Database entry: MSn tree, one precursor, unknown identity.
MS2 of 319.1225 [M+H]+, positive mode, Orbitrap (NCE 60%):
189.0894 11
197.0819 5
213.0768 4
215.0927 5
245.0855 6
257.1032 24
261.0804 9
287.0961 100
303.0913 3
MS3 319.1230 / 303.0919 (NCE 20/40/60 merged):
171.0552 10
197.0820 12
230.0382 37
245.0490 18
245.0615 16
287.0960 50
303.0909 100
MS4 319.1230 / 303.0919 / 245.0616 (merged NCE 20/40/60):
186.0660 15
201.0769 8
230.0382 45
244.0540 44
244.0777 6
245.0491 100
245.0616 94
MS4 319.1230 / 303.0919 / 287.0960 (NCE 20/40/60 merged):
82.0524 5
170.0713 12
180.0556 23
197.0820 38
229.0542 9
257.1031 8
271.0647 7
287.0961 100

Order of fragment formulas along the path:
C15H19N4O2S+, minus CH4 gives C14H15N4O2S+, minus C2H4NO gives C12H11N3OS+
C15H19N4O2S+, minus CH4 gives C14H15N4O2S+, minus O gives C14H15N4OS+
Question: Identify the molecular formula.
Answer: C15H18N4O2S
Question: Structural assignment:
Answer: COc1ccc(NC(C)=O)cc1Nc1nc(SC)ncc1C
